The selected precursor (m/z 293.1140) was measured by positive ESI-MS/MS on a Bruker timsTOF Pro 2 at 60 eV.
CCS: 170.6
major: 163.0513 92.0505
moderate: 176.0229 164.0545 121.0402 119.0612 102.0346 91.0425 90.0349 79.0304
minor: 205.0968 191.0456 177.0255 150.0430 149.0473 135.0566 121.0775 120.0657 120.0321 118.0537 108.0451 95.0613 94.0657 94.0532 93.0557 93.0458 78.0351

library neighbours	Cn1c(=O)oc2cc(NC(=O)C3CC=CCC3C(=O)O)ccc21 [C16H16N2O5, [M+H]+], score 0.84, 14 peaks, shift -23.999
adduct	[M+H]+
candidate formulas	C9H19F3N2O3S (-0.4 ppm), C14H16N2O5 (+2.7 ppm), C12H21O6P (-2.9 ppm), C12H18F2N2O2S (+3.5 ppm), C15H17FN2OS (+7.4 ppm); 37 CHNOPSFCl formulas within 10 ppm
formula	C14H16N2O5
smiles	Cn1c(=O)oc2cc(NC(=O)CC(C)(C)C(=O)O)ccc21
